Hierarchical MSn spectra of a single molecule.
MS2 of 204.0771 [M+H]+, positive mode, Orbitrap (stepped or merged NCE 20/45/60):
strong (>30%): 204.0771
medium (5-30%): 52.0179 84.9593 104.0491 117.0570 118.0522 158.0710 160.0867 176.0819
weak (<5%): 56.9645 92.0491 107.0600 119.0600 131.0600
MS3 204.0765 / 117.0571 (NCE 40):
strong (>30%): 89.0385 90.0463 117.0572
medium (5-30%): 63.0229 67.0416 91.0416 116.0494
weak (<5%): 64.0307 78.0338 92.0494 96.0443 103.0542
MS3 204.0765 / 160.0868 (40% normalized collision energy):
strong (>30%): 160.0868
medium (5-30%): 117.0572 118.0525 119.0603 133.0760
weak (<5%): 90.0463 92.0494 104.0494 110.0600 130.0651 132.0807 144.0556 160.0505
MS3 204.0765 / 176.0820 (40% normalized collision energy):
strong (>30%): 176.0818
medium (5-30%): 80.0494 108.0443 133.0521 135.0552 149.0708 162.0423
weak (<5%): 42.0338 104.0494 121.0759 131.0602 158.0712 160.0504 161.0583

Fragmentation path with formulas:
C10H10N3O2+, minus CO2 gives C9H10N3+
C10H10N3O2+, minus CO gives C9H10N3O+
1. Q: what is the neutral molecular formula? C10H9N3O2
2. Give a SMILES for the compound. Cn1cc(-c2cncc(C(=O)O)c2)cn1
